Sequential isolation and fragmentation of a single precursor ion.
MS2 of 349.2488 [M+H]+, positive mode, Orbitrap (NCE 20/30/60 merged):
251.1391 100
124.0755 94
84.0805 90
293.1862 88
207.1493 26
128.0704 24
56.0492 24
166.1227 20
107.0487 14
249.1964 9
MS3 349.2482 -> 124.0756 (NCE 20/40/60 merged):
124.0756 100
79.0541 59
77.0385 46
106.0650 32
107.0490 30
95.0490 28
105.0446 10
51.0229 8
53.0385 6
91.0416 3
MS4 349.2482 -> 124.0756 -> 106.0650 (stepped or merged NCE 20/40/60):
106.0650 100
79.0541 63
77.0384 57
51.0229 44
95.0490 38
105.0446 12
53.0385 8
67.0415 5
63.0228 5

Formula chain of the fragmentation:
C20H33N2O3+ -(C13H23NO2)-> C7H10NO+ -(H2O)-> C7H8N+
formula	C20H32N2O3
smiles	Cc1cc(N)c(OC(C)C)cc1C1CCN(C(=O)OC(C)(C)C)CC1
